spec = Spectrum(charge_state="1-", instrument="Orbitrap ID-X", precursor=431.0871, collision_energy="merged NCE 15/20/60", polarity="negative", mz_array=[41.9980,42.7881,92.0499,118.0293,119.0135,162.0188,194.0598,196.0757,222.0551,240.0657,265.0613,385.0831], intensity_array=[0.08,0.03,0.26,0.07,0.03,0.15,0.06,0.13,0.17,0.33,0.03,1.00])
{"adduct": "[M+HCOO]-", "formula": "C22H14N2O5", "neutral_losses": "CH2O2 (formic acid from the adduct) to 385.0831", "name": "3-{[(1,3-dioxo-2-phenyl-2,3-dihydro-1H-isoindol-5-yl)carbonyl]amino}benzoic acid", "smiles": "O=C(O)c1cccc(NC(=O)c2ccc3c(c2)C(=O)N(c2ccccc2)C3=O)c1"}
